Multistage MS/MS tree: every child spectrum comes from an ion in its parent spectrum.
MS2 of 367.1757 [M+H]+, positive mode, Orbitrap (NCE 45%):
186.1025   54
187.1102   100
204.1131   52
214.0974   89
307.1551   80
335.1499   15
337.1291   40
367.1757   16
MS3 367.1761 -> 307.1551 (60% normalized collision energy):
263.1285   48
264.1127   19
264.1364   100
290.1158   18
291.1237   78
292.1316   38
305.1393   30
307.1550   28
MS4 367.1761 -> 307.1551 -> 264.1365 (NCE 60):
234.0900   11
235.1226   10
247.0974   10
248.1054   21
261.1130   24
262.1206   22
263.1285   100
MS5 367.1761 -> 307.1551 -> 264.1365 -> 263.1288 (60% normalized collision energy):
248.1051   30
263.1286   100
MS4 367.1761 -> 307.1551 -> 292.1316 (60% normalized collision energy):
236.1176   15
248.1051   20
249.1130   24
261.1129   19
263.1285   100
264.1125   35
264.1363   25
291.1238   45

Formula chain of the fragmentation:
C20H23N4O3+ -(C2H4O2)-> C18H19N4O+ -(C2H3O)-> C16H16N4+ -(H)-> C16H15N4+
C20H23N4O3+ -(C2H4O2)-> C18H19N4O+ -(CH3)-> C17H16N4O+
Give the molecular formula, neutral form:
C20H22N4O3
Structure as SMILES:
O=C(Nc1cc(OC)ccc1OC)c1c2c(nc3c1c(C)nn3C)CCC2
